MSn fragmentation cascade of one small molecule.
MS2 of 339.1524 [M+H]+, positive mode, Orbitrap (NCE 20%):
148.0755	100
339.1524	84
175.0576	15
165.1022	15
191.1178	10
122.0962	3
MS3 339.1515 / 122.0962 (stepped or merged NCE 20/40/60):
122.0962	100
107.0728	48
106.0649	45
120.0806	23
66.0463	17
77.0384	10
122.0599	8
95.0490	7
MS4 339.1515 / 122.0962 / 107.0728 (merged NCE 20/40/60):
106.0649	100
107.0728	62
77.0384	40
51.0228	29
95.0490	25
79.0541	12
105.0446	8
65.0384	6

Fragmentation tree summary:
C20H23N2OS+, minus C12H11NOS gives C8H12N+, minus CH3 gives C7H9N+
Based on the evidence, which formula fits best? C20H22N2OS. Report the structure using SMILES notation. CC(Cc1csc2ccccc12)NC(=O)c1cccc(N(C)C)c1. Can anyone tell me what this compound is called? N-[1-(1-Benzothiophen-3-yl)propan-2-yl]-3-(dimethylamino)benzamide.
